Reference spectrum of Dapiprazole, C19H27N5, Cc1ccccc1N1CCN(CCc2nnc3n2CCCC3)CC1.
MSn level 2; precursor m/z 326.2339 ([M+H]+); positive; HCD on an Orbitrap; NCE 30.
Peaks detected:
strong (>30%): 189.1388 [C12H17N2+]
medium (5-30%): 70.0652 [C4H8N+]
weak (<5%): 146.0966 [C10H12N+] 150.1028 [C8H12N3+] 326.2343 [C19H28N5+]
